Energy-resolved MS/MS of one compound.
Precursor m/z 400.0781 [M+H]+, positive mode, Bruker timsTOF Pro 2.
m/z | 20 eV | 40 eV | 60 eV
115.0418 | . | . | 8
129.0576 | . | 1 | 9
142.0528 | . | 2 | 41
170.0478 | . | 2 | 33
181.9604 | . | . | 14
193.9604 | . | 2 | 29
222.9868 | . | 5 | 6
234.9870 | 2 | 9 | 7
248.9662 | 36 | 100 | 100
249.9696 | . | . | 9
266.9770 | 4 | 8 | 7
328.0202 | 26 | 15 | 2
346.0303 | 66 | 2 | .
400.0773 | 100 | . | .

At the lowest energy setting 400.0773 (C18H19BrN5O+) is the base peak; at the highest, 248.9662 (C10H6BrN2O+) is.
Determine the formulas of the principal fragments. 346.0303 C14H13BrN5O+; 328.0202 C14H11BrN5+; 248.9662 C10H6BrN2O+; 170.0478 C8H4N5+; 142.0528 C9H6N2+. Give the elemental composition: C18H18BrN5O. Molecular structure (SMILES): Cc1cnn(CC2CC2)c1NC(=O)c1cn(-c2ccc(Br)cc2)cn1.
